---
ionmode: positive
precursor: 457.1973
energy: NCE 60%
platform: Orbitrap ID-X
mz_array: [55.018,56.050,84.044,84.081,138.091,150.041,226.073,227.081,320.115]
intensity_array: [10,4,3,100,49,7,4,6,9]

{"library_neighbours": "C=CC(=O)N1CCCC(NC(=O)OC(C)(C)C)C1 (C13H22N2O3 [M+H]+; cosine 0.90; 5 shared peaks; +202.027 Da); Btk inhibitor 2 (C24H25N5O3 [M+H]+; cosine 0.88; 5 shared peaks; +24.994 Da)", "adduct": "[M+H]+", "formula": "C25H24N6O3", "fragments": "138.091 C8H12NO+, 84.081 C5H10N+, 55.018 C3H3O+", "rdbe": "17", "smiles": "C=CC(=O)N1CCCC(n2c(=O)n(-c3ccc(Oc4ccccc4)cc3)c3c(N)ncnc32)C1"}
